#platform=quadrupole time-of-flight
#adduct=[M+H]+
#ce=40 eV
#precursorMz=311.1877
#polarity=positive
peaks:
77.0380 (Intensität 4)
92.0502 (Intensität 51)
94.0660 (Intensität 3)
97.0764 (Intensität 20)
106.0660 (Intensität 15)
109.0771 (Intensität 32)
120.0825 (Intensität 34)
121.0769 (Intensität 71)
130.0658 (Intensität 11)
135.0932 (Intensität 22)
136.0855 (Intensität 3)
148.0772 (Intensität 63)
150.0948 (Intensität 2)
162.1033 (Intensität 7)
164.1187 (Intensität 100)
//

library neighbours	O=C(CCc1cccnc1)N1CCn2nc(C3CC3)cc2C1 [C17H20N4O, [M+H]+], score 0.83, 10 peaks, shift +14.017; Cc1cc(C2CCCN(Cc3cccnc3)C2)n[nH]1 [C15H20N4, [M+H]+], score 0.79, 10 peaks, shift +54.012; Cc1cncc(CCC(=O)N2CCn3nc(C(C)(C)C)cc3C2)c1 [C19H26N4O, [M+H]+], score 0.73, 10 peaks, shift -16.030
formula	C18H22N4O
groups	amide, pyridine, pyrazole
smiles	O=C(CCCc1cccnc1)N1CCn2nc(C3CC3)cc2C1
